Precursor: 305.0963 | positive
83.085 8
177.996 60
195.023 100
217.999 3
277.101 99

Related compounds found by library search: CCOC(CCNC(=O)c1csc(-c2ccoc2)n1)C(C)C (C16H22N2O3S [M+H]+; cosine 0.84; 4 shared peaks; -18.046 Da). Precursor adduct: [M+H-NH3]+. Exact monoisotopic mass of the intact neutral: 321.1147. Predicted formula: C15H19N3O3S. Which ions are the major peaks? 277.101 C14H17N2O2S+; 195.023 C8H7N2O2S+; 177.996 C8H4NO2S+; 83.085 C6H11+. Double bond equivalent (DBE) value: 8. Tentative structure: CCC(NC(=O)c1csc(-c2ccoc2)n1)(C(N)=O)C(C)C. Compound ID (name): 2-ethyl-2-{[2-(furan-3-yl)-1,3-thiazol-4-yl]formamido}-3-methylbutanamide. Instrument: Bruker timsTOF Pro 2. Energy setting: 20 eV. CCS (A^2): 173.6.
